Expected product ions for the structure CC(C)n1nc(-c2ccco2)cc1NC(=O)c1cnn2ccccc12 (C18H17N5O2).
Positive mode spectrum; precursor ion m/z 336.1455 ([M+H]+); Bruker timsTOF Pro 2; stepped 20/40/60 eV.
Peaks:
(92.050,131) (C6H6N+)
(117.045,135) (C7H5N2+)
(119.061,720) (C7H7N2+)
(145.040,999) (C8H5N2O+)
(276.088,130) (C15H10N5O+)
(294.099,633) (C15H12N5O2+)
(336.146,346) (C18H18N5O2+)
CCS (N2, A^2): 184.9
